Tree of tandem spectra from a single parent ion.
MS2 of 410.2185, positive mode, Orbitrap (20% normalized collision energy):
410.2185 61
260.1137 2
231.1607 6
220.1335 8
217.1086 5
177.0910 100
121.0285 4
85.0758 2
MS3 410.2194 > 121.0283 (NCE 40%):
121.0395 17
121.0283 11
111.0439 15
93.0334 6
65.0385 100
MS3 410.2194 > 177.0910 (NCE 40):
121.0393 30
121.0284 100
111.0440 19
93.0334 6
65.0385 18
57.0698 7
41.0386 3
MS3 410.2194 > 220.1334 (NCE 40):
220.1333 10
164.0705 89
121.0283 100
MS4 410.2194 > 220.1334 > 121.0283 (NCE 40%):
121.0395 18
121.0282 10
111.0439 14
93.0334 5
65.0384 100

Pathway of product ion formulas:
C22H28N5O3+ -(C15H23N5O)-> C7H5O2+
C22H28N5O3+ -(C11H15N5O)-> C11H13O2+
C22H28N5O3+ -(C9H10N4O)-> C13H18NO2+ -(C6H13N)-> C7H5O2+
What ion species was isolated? [M+H]+
Which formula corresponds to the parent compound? C22H27N5O3
Propose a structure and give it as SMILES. CCCCOc1ccc(C(=O)NCCn2nc(-n3nc(C)cc3C)ccc2=O)cc1
